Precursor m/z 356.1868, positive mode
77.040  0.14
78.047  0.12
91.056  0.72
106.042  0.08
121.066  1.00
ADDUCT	[M+H]+
NEUTRAL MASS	355.1784
FORMULA	C21H25NO4
FRAGMENTS	121.066 C8H9O+, 106.042 C7H6O+, 91.056 C7H7+, 78.047 C6H6+, 77.040 C6H5+
RDBE	10
GROUPS	amide; methoxy; benzene ring
SMILES	COc1cccc(COC(C)C(=O)N2CCOc3ccc(C)cc3C2)c1
INSTRUMENT	Bruker timsTOF Pro 2
COLLISION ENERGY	60 eV
CCS	177.8
